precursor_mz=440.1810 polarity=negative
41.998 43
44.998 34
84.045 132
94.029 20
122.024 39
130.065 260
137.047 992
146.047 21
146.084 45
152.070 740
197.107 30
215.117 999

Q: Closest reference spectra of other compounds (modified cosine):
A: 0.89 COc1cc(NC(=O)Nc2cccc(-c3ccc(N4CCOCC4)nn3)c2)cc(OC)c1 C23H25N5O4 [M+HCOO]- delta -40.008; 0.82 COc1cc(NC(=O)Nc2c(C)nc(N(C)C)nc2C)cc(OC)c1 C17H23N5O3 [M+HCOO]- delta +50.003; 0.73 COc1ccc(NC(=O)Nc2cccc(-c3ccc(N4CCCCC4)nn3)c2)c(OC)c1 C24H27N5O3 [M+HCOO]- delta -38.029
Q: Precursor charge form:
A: [M+HCOO]-
Q: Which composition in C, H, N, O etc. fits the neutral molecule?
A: C22H25N3O4
Q: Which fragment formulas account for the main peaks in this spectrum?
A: 215.117 C13H15N2O-; 152.070 C8H10NO2-; 146.084 C9H10N2-; 130.065 C9H8N-; 84.045 C4H6NO-
Q: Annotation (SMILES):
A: COc1cc(NC(=O)Nc2ccc3c(c2)CCCN3C(=O)C2CC2)cc(OC)c1
Q: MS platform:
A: Orbitrap ID-X
Q: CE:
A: NCE 60%
